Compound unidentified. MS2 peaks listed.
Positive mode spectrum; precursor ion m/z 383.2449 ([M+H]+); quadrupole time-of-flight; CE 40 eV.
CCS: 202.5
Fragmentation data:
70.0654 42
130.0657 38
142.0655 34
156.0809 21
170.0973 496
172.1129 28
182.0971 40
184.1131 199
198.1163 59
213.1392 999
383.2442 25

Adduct [M+H]+ -> M = 383.2449 - 1.0073 = 382.2376 Da
Formula: C22H30N4O2, +2.0 ppm, RDBE 10 (one of 43 candidates at 10 ppm).
Assign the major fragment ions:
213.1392 C14H17N2+, loss of C8H14N2O2
198.1163 C13H14N2+, loss of C9H17N2O2
184.1131 C13H14N+, loss of C9H17N3O2
170.0973 C12H12N+, loss of C10H19N3O2
70.0654 C4H8N+, loss of C18H23N3O2
Fragment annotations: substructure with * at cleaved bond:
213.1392 *CN1CCC(c2c[nH]c3ccccc23)CC1
198.1163 *N1CCC(c2c[nH]c3ccccc23)CC1
184.1131 *CCC(CC*)c1c[nH]c2ccccc12
The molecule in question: N-(1-{2-[4-(1H-indol-3-yl)piperidin-1-yl]acetyl}piperidin-3-yl)acetamide (C22H30N4O2), SMILES CC(=O)NC1CCCN(C(=O)CN2CCC(c3c[nH]c4ccccc34)CC2)C1.
